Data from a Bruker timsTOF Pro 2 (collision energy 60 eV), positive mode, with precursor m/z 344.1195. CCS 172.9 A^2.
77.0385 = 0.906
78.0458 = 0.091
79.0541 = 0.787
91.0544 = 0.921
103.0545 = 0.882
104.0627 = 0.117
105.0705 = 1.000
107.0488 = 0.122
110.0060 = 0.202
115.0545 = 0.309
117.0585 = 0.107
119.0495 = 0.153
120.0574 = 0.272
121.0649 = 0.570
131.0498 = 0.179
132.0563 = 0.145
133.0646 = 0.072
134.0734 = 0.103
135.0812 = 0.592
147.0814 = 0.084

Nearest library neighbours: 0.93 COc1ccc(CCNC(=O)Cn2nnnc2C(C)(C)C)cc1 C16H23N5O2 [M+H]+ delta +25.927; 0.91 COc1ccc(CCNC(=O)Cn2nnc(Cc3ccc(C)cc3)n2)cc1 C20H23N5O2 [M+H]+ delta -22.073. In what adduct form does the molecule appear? [M+H]+. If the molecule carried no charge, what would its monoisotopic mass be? 343.1103. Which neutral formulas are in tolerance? C9H17F3N7O2P (-3.3 ppm), C8H19ClFN9OS (+4.8 ppm), C13H13N9O3 (-5.6 ppm), C16H17N5O2S (+5.6 ppm), C12H22FNO7S (+6.2 ppm); 71 CHNOPSFCl formulas within 10 ppm. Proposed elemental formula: C16H17N5O2S. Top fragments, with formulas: 105.0705 C8H9+; 103.0545 C8H7+; 91.0544 C7H7+; 79.0541 C6H7+; 77.0385 C6H5+. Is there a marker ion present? 121.0649 = methoxybenzyl; 107.0488 = hydroxybenzyl; 91.0544 = benzyl/tropylium; 77.0385 = phenyl. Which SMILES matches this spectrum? COc1ccc(CCNC(=O)Cn2nnc(-c3cccs3)n2)cc1.
